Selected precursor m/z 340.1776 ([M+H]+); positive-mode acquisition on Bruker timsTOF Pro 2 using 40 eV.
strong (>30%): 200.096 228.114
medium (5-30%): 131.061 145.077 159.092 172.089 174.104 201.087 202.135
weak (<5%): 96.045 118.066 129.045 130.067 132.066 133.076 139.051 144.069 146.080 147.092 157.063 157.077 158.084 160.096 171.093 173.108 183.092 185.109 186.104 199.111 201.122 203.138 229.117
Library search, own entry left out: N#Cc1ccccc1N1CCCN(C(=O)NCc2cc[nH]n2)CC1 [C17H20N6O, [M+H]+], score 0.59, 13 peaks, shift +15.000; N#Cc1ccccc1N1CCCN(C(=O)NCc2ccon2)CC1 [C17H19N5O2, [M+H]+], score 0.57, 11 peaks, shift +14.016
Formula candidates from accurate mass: C18H21N5O2 (+2.4 ppm), C17H26ClN3O2 (-3.0 ppm), C12H23F2N5O4 (-4.4 ppm), C10H26ClN9S (-5.1 ppm), C14H27ClFN3O3 (-6.4 ppm); 33 CHNOPSFCl formulas within 10 ppm
Molecular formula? C18H21N5O2
In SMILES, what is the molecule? Cc1cc(CNC(=O)N2CCCN(c3ccccc3C#N)CC2)no1
